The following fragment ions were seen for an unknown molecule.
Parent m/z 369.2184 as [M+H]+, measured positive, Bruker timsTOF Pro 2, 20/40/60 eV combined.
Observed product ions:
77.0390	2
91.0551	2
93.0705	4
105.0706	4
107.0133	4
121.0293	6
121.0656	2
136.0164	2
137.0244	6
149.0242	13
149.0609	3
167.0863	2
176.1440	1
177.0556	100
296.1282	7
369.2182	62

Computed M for [M+H]+: 369.2184 - 1.0073 = 368.2111
formula_candidates=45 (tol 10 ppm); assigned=C22H28N2O3; error=+3.1 ppm; rdbe=10
Reading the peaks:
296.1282 C18H18NO3+, loss of C4H11N
177.0556 C10H9O3+, loss of C12H20N2
149.0242 C8H5O3+, loss of C14H24N2
137.0244 C7H5O3+, loss of C15H24N2
121.0293 C7H5O2+, loss of C15H24N2O
Parts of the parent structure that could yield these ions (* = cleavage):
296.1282 *Cc1ccccc1CNC(=O)c1ccc2c(c1)OCCCO2
177.0556 *C(=O)c1ccc2c(c1)OCCCO2
The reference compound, CC(C)N(C)Cc1ccccc1CNC(=O)c1ccc2c(c1)OCCCO2, has the formula C22H28N2O3.
